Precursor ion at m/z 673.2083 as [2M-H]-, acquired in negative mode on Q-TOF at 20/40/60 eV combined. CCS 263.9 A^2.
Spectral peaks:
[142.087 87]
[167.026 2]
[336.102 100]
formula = C17H20ClNO4
precursor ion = C34H39Cl2N2O8-
fragments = 336.102 C17H19ClNO4-; 142.087 C7H12NO2-
smiles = O=C(O)CC1CCCCN1C(=O)Cc1cc(Cl)cc2c1OCC2
